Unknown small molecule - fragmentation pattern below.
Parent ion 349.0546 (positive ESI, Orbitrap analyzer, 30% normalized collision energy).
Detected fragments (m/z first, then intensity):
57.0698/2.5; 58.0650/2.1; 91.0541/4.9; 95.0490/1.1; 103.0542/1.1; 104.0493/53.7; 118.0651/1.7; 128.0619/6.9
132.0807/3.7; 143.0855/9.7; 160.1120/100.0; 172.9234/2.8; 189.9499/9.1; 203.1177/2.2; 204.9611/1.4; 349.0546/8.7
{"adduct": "[M+H]+", "neutral_mass": "348.0473", "precursor_ion": "C16H18BrN2O2+", "fragments": "160.1120 C11H14N+; 143.0855 C11H11+; 104.0493 C7H6N+", "diagnostic_ions": "57.0698 = butyl cation", "formula": "C16H17BrN2O2", "smiles": "CCCCC(=NNC(=O)c1ccc(Br)o1)c1ccccc1"}
